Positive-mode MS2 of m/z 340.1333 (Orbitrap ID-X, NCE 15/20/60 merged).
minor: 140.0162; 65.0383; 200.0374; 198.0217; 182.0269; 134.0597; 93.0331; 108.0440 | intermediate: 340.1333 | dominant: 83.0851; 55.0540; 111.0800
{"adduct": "[M+H]+", "formula": "C15H21N3O4S", "smiles": "CC(=O)Nc1ccc(S(=O)(=O)NNC(=O)C2CCCCC2)cc1"}
